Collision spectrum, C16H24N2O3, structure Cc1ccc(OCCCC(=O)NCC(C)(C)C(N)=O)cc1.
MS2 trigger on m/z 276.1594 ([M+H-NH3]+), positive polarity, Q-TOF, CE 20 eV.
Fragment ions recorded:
MAJOR [30-100%] | 140.1075 [C8H14NO+] 177.0916 [C11H13O2+]
MODERATE [5-30%] | 72.0807 [C4H10N+] 86.0602 [C4H8NO+] 121.0653 [C8H9O+] 159.0810 [C11H11O+] 248.1651 [C15H22NO2+] 276.1598 [C16H22NO3+]
MINOR [0-5%] | 69.0337 [C4H5O+] 98.0601 [C5H8NO+] 168.1024 [C9H14NO2+] 176.1081 [C11H14NO+]
Ion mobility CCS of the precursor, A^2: 166.8
